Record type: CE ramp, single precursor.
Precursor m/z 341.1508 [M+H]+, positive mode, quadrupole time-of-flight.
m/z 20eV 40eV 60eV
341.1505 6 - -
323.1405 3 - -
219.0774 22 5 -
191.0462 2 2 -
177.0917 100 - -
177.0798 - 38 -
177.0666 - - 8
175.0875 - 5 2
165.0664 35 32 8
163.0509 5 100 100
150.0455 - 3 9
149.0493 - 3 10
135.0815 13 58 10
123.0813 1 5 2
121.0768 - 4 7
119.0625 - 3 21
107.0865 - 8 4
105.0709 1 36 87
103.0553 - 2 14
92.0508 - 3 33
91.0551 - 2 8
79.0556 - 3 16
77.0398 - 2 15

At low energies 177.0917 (C11H13O2+) dominates the spectrum; 163.0509 (C8H7N2O2+) does so at high energies.
Q: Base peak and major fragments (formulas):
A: 219.0774 C11H11N2O3+, 177.0917 C11H13O2+, 177.0798 C10H11NO2+, 165.0664 C8H9N2O2+, 163.0509 C8H7N2O2+, 149.0493 C8H7NO2+, 135.0815 C9H11O+, 119.0625 C7H7N2+
Q: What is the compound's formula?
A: C19H20N2O4
Q: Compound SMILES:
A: Cc1cccc(OCCC(=O)Nc2ccc3c(c2)oc(=O)n3C)c1C
